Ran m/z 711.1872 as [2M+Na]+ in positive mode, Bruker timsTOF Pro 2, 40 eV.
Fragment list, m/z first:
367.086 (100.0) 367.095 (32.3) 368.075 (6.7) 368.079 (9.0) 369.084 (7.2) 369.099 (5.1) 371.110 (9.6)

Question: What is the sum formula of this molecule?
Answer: C15H18F2N2O3S
Question: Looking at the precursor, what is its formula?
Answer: C30H36F4N4NaO6S2+
